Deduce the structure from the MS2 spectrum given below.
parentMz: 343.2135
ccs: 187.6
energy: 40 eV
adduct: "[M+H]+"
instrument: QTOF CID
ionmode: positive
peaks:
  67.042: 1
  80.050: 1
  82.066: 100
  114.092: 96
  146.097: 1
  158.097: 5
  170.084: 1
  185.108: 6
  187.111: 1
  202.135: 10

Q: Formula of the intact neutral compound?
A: C19H26N4O2
Q: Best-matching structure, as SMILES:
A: Cc1ccc(C)cc1-n1ncc(NC(=O)C2CC(OC)CN2C)c1C
